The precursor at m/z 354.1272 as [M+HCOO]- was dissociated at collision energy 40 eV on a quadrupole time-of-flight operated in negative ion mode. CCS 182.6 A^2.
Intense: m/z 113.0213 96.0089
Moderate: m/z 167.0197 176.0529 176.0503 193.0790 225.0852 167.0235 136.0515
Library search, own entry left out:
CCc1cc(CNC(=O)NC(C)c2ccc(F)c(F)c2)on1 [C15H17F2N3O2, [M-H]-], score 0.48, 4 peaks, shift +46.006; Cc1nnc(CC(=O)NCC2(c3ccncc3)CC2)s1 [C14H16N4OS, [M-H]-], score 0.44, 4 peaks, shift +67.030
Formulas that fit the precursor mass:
C15H17F2N3O2 (+0.4 ppm), C10H20F5N3S (-2.6 ppm), C9H19F4N3O4 (-7.0 ppm), C13H25ClNO3P (+9.5 ppm); 33 CHNOPSFCl formulas within 10 ppm
Assigned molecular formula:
C15H17F2N3O2
Label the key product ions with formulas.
225.0852 C11H11F2N2O-, 167.0197 C8H3F2NO-, 113.0213 C6H3F2-
Deduced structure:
CCC(NC(=O)NCc1cc(C)no1)c1cc(F)ccc1F
